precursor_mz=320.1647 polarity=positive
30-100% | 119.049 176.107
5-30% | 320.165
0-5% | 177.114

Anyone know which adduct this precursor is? [M+H]+
What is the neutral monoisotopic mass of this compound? 319.1572
Candidate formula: C21H21NO2
Main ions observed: 176.107 C11H14NO+, 119.049 C8H7O+
What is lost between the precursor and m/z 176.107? C10H8O
Functional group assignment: amide; benzene ring
Propose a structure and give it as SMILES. CCCNC(=O)c1cccc(COc2ccc3ccccc3c2)c1
Instrument: Orbitrap ID-X
Which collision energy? NCE 20%
